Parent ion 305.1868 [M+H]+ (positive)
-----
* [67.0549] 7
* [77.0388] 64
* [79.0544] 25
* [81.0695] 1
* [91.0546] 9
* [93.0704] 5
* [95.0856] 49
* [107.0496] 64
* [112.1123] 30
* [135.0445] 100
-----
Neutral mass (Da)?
304.1787
Anyone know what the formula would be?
C17H24N2O3
Which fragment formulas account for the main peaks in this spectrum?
135.0445 C8H7O2+; 112.1123 C7H14N+; 107.0496 C7H7O+; 95.0856 C7H11+; 77.0388 C6H5+
Substructure-indicative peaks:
77.0388 = phenyl
Contained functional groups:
amide; phenol; benzene ring
Best-matching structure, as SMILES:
Cc1ccc(O)c(C(=O)NC(CC(N)=O)C2CCCCC2)c1
MS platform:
Bruker timsTOF Pro 2
CE:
60 eV
Collision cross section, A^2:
176.1
